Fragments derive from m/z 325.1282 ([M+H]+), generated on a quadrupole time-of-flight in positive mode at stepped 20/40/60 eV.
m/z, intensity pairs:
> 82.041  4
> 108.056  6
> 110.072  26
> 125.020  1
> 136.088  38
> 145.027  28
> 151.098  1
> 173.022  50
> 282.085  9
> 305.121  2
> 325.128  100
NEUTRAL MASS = 324.1198
FRAGMENTS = 282.085 C13H11F3N3O+; 173.022 C8H4F3O+; 145.027 C7H4F3+; 110.072 C5H8N3+
FORMULA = C15H15F3N4O
RDBE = 9
GROUPS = amide, benzene ring, aryl fluoride
SMILES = CC(NC(=O)c1ccc(C(F)F)c(F)c1)c1nnc2n1CCC2
NAME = 4-(difluoromethyl)-3-fluoro-N-(1-{5H,6H,7H-pyrrolo[2,1-c][1,2,4]triazol-3-yl}ethyl)benzamide
